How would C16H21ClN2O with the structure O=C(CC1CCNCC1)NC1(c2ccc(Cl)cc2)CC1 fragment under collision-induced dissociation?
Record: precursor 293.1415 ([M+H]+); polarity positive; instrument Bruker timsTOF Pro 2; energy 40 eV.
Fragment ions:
w (below 5%):
98.097 [C6H12N+]
m (5-30%):
126.092 [C7H12NO+],116.063 [C9H8+],151.032 [C9H8Cl+],115.055 [C9H7+],83.050 [C5H7O+],80.051 [C5H6N+]
s (above 30% of base peak):
82.066 [C5H8N+],168.058 [C9H11ClN+]
Ion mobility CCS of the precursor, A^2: 171.4
